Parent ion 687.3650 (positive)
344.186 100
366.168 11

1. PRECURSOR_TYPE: [2M+H]+
2. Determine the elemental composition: C20H25NO4
3. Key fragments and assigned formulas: 344.186 C20H26NO4+
4. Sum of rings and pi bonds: 9
5. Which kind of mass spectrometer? Bruker timsTOF Pro 2
6. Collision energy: 20 eV
7. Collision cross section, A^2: 256.7
